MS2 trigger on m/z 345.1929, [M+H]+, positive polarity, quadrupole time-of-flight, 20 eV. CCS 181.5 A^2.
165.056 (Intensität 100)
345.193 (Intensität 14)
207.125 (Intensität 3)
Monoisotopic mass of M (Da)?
344.1848
Elemental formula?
C18H24N4O3
Compute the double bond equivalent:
9
Functional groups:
amide, methoxy, benzene ring, piperidine
Give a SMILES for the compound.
c1(C2CCN(C(=O)c3ccc(OC)cc3OC)CC2)nncn1CC
